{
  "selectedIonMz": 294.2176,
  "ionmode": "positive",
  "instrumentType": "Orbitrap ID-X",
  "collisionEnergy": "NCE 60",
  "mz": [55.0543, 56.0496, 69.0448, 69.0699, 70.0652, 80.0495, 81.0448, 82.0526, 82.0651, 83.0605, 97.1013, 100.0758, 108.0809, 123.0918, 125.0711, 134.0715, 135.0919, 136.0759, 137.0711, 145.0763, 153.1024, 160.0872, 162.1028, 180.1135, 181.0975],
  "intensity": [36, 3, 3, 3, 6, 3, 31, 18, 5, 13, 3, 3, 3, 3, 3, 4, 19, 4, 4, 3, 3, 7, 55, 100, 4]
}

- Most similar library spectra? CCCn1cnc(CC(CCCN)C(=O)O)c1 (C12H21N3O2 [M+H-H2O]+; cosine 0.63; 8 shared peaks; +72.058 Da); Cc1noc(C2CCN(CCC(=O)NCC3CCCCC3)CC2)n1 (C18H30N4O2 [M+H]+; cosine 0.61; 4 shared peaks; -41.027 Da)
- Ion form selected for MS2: [M+H]+
- Which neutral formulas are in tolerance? C16H27N3O2 (0.0 ppm), C9H27N9S (-2.4 ppm), C11H28ClN7 (+2.9 ppm), C13H28FN3O3 (-3.9 ppm)
- Neutral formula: C16H27N3O2
- Predicted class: Organic acids and derivatives > Carboxylic acids and derivatives > Amino acids, peptides, and analogues
- Please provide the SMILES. CC1CCC(n2cnc(CC(CCCN)C(=O)O)c2)CC1
- Compound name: (S)-5-Amino-2-((1-(trans-4-methylcyClohexyl)-1H-imidazol-4-yl)methyl)pentanoic acid
